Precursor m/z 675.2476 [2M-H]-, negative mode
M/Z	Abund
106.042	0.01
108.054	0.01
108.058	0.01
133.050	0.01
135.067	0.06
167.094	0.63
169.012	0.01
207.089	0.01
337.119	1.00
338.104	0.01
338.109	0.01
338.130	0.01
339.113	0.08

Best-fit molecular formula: C14H19ClN6O2
Main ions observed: 337.119 C14H18ClN6O2-; 167.094 C7H11N4O-
Which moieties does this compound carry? amide, methoxy, pyrrolidine, pyrazole, aryl chloride
Proposed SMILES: COC1CC(c2ncn[nH]2)N(C(=O)Cn2nc(C)c(Cl)c2C)C1
MS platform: Bruker timsTOF Pro 2
Collision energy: stepped 20/40/60 eV
